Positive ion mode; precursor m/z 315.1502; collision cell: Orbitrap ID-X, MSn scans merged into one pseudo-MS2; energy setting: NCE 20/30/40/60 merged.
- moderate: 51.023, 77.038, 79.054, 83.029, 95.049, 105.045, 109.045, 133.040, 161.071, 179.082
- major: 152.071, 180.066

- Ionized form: [M+H]+
- What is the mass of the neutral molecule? 314.1431
- Proposed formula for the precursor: C18H20FN2O2+
- Write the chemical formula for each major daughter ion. 161.071 C9H9N2O+, 109.045 C7H6F+, 105.045 C6H5N2+, 79.054 C6H7+, 77.038 C6H5+
- Which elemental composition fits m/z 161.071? C9H9N2O+
- Interpret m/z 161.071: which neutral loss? C9H11FO
- Any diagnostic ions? 109.045 = fluorobenzyl; 77.038 = phenyl
- Neutral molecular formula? C18H19FN2O2
- Total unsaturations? 10
- What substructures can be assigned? amide; benzene ring; pyridine; aryl fluoride
- Structure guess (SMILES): CC(Cc1ccccc1F)NC(=O)c1cc2c(cn1)OCCC2
